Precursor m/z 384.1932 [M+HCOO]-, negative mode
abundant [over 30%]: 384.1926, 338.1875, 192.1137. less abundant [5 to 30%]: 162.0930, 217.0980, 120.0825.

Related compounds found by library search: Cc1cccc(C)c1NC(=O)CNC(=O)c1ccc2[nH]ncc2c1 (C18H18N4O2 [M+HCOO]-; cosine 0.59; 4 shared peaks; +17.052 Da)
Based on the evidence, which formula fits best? C20H25N3O2
Main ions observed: 338.1875 C20H24N3O2-, 192.1137 C10H14N3O-, 162.0930 C10H12NO-
Sum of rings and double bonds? 10
What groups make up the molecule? urea, benzene ring, pyridine
What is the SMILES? CC(C)(CNC(=O)NCC1CCOc2ccccc21)c1ccncc1
MS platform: Bruker timsTOF Pro 2
CE: 20 eV
CCS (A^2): 198.4
